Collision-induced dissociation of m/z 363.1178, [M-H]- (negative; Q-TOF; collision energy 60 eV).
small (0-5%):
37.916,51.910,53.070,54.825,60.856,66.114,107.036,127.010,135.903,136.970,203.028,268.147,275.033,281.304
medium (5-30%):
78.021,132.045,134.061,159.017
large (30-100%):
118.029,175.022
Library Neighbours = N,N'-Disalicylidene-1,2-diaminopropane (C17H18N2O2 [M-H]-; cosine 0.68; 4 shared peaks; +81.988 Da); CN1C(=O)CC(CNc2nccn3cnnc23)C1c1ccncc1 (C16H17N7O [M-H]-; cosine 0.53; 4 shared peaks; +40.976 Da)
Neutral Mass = 364.1259
Formula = C16H15F3N6O
Smiles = Oc1ccccc1N1CCN(c2ccc3nnc(C(F)(F)F)n3n2)CC1
